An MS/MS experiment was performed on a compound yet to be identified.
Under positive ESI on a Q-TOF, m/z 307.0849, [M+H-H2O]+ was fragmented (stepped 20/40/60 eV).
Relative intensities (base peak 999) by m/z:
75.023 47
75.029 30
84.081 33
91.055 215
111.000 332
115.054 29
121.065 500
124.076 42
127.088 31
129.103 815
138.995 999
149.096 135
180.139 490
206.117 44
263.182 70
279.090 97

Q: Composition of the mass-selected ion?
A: C15H16ClN2O3+
Q: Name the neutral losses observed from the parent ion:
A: CO (carbon monoxide) to 279.090
Q: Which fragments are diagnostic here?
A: 84.081 = tetrahydropyridinium (piperidine type)
Q: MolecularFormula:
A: C15H17ClN2O4
Q: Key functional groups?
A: carboxylic acid; amide; benzene ring; piperidine; aryl chloride
Q: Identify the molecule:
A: (2S,5S)-1-(4-chlorobenzoyl)-5-(methylcarbamoyl)piperidine-2-carboxylic acid
Q: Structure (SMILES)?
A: CNC(=O)C1CCC(C(=O)O)N(C(=O)c2ccc(Cl)cc2)C1
